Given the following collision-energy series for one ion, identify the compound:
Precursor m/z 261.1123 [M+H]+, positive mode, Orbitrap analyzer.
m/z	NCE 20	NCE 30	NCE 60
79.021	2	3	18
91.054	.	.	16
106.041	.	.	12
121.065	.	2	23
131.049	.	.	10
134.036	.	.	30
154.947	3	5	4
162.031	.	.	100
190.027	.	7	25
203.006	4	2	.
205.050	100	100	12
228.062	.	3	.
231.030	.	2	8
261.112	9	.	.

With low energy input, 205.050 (C11H9O4+) is the prominent product ion; with high energy input, 162.031 (C9H6O3+) is.
fragments	205.050 C11H9O4+, 190.027 C10H6O4+, 162.031 C9H6O3+, 134.036 C8H6O2+, 91.054 C7H7+
formula	C15H16O4
class	Coumarins and derivatives / Hydroxycoumarins
np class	Shikimates and Phenylpropanoids > Coumarins > Simple coumarins
smiles	COc1cc2ccc(=O)oc2c(CC=C(C)C)c1O
name	Cedrelopsin
main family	Rutaceae
